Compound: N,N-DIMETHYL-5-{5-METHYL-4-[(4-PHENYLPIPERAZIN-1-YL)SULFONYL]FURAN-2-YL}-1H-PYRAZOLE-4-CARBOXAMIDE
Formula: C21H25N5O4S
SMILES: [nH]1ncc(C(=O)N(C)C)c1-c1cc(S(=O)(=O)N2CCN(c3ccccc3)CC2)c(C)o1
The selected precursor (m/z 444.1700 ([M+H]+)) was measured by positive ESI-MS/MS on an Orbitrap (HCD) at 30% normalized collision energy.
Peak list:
(46.0651, 23) C2H8N+ | (120.0807, 445) C8H10N+ | (159.0916, 267) C10H11N2+ | (160.0996, 125) C10H12N2+ | (161.1073, 328) C10H13N2+ | (162.1151, 999) C10H14N2+ | (175.0504, 25) C9H7N2O2+ | (225.0694, 20) C10H13N2O2S+ | (282.0548, 34) | (399.1127, 149) C19H19N4O4S+ | (444.1700, 121) C21H26N5O4S+
